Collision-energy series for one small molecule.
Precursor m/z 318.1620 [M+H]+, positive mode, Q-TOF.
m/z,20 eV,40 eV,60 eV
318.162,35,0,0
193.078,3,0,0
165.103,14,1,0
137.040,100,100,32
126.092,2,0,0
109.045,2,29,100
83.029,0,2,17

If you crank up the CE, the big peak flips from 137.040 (C8H6FO+) to 109.045 (C7H6F+).
Fragments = 137.040 C8H6FO+, 109.045 C7H6F+
Formula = C17H20FN3O2
Smiles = Cc1nnc(CC2CCC(NC(=O)c3ccc(F)cc3C)C2)o1
Name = 4-fluoro-2-methyl-N-[(1S,3R)-3-[(5-methyl-1,3,4-oxadiazol-2-yl)methyl]cyclopentyl]benzamide
